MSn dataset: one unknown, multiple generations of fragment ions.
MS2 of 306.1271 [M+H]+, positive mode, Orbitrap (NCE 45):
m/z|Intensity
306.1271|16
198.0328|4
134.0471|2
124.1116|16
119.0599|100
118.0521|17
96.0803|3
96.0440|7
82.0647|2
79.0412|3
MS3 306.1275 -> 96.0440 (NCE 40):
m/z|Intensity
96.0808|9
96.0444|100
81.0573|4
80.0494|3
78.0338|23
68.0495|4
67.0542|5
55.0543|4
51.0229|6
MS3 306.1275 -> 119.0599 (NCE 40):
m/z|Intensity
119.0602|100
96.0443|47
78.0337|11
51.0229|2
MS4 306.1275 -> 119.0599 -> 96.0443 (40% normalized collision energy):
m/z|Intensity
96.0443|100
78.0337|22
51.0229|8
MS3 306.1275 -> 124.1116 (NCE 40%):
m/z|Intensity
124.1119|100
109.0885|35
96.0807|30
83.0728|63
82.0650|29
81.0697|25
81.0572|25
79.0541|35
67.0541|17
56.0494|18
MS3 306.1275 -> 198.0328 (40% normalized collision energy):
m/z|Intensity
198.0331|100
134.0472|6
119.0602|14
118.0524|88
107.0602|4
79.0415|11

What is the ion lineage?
C15H20N3O2S+ -(C8H13NO2S)-> C7H7N2+
C15H20N3O2S+ -(C7H6N2O2S)-> C8H14N+
C15H20N3O2S+ -(C8H12)-> C7H8N3O2S+
FORMULA	C15H19N3O2S
SMILES	O=S(=O)(c1cnc2ccccn12)N1CCCC(C2CC2)C1
